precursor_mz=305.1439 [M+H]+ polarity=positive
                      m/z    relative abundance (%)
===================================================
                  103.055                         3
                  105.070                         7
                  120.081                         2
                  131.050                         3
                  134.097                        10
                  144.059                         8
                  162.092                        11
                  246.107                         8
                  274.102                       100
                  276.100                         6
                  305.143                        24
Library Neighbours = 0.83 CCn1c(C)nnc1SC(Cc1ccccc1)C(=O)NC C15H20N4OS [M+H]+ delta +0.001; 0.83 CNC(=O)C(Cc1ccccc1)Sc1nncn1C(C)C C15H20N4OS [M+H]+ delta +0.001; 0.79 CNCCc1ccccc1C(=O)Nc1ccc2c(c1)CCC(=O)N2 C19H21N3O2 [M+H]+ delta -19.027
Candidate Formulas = C12H21FN4O2S (-1.0 ppm), C15H20N4OS (+2.8 ppm), C17H21ClN2O (+7.8 ppm); 32 CHNOPSFCl formulas within 10 ppm
Formula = C15H20N4OS
Neutral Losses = CH5N (methylamine) to 274.102
Groups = amide; thioether; benzene ring
Smiles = C(=O)(NC)C(Cc1ccccc1)Sc1nnc(CC)n1C
Instrument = Bruker timsTOF Pro 2
Collision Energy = 20 eV
Ccs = 167.7
